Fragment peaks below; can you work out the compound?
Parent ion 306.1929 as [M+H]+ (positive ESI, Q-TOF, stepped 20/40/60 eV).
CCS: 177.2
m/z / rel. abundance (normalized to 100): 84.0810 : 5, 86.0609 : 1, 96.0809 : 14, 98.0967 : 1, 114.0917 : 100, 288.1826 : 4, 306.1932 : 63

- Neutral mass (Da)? 305.1852
- Diagnostic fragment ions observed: 84.0810 = tetrahydropyridinium (piperidine type)
- Elemental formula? C15H23N5O2
- Groups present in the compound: amide; alcohol; tertiary amine; aniline nitrogen; piperidine; piperazine
- Tentative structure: C(C(=O)N1CCN(c2cnccn2)CC1)N1CCCC(O)C1
